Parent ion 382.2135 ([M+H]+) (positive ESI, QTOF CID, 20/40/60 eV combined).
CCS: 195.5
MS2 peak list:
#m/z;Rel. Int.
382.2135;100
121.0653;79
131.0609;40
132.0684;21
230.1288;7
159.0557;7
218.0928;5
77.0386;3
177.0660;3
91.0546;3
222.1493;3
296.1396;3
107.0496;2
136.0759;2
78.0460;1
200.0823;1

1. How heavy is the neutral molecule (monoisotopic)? 381.2052
2. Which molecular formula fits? C22H27N3O3
3. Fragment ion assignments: 230.1288 C13H16N3O+, 218.0928 C11H12N3O2+, 159.0557 C9H7N2O+, 132.0684 C8H8N2+, 131.0609 C8H7N2+, 121.0653 C8H9O+, 77.0386 C6H5+
4. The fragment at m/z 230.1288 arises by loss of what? C9H12O2
5. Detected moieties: amide; alcohol; methoxy; benzene ring; pyridine
6. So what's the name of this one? N-[(2S)-1-hydroxy-3-methylbutan-2-yl]-N-[(4-methoxyphenyl)methyl]-2-{1H-pyrrolo[2,3-b]pyridin-3-yl}acetamide
7. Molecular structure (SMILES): COc1ccc(CN(C(=O)Cc2c[nH]c3ncccc23)C(CO)C(C)C)cc1
